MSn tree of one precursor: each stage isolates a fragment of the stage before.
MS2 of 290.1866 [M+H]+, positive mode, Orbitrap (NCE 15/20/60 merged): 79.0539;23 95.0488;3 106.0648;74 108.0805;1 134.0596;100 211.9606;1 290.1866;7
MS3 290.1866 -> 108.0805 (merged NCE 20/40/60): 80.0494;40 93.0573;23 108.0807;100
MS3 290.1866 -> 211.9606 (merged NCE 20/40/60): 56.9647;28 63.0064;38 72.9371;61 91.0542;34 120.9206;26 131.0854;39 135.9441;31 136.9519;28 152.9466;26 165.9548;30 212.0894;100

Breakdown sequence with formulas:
C16H24N3O2+ -(C9H14N2O2)-> C7H10N+
Elemental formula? C16H23N3O2
Assigned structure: CC(=O)N1CCC(CNC(=O)c2cc[nH]c2C2CC2)CC1
